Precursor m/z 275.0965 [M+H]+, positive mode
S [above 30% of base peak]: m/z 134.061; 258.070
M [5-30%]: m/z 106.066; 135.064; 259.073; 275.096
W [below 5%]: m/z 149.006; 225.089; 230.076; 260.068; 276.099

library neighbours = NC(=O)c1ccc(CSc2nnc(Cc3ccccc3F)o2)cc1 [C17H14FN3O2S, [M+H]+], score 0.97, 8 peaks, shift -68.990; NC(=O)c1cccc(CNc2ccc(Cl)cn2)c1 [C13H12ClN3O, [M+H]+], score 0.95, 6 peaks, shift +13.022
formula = C13H14N4OS
fragments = 258.070 C13H12N3OS+, 149.006 C8H5OS+, 134.061 C8H8NO+, 106.066 C7H8N+
smiles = NC(=O)c1ccc(CSc2nnc(C3CC3)[nH]2)cc1
instrument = Bruker timsTOF Pro 2
collision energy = 20 eV
ccs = 158.6
